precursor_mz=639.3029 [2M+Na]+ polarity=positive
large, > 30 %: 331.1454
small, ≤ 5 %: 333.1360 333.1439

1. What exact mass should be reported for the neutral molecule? 308.1558
2. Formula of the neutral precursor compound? C16H24N2O2S
3. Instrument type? Bruker timsTOF Pro 2
4. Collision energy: 20 eV
5. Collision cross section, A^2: 257.3
